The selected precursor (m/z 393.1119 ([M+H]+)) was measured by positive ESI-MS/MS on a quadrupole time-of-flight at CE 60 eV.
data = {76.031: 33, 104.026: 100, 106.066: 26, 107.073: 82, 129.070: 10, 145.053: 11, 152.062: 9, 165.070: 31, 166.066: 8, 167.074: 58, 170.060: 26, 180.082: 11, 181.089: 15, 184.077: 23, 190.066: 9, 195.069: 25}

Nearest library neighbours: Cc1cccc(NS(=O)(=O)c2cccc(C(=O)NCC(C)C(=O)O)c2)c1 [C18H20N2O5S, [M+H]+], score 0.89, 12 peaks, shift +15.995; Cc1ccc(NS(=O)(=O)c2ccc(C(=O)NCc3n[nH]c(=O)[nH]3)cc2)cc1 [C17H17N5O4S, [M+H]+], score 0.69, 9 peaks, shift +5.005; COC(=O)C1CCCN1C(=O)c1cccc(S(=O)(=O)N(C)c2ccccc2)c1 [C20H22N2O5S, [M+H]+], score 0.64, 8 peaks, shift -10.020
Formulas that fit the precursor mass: C11H20N8O4S2 (-0.7 ppm), C18H20N2O6S (+1.1 ppm), C14H26ClFO7S (-6.5 ppm); 179 CHNOPSFCl formulas within 10 ppm
What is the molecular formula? C18H20N2O6S
Fragment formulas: 107.073 C7H9N+; 104.026 C7H4O+; 76.031 C6H4+
Precursor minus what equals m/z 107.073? C11H12NO6S
2D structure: COC(=O)C(CO)NC(=O)c1cccc(S(=O)(=O)Nc2cccc(C)c2)c1
